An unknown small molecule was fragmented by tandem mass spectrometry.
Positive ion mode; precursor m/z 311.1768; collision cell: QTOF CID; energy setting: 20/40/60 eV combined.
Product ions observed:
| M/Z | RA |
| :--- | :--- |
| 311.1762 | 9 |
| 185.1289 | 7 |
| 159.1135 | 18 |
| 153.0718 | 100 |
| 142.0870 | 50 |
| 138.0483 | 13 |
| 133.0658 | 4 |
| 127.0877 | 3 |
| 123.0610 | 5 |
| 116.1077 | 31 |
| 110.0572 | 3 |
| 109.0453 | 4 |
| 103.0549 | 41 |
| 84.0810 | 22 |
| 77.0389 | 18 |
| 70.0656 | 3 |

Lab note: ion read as [M+H]+, so M = 311.1768 - 1.0073 = 310.1695 Da.
With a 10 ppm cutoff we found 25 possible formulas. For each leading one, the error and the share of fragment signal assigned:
C16H23FN2O3 +0.8 ppm, 98%
C19H22N2O2 +4.5 ppm, 60%
C16H26N2O2S -6.4 ppm, 60%
C12H19FN8O +9.5 ppm, 75%
Evidence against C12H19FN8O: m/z 142.0870 is matched only by C7H12NO2+ from C16H23FN2O3.
Most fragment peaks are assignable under C16H23FN2O3, so it is kept (+0.8 ppm, RDBE 6).
Product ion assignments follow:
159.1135 C7H15N2O2+, loss of C9H9FO
153.0718 C9H10FO+, loss of C7H14N2O2
142.0870 C7H12NO2+, loss of C9H12FNO
138.0483 C8H7FO+, loss of C8H17N2O2
116.1077 C6H14NO+, loss of C10H10FNO2
84.0810 C5H10N+, loss of C11H14FNO3; tetrahydropyridinium (piperidine type)
77.0389 C6H5+, loss of C10H19FN2O3; phenyl
These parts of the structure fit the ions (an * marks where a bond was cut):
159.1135 *NC(=O)N1CCC(OC)CC1
153.0718 *C(C)c1c(F)cccc1OC
142.0870 *C(=O)N1CCC(OC)CC1
116.1077 *N1CCC(OC)CC1
Verdict: COc1cccc(F)c1C(C)NC(=O)N1CCC(OC)CC1 (formula C16H23FN2O3).
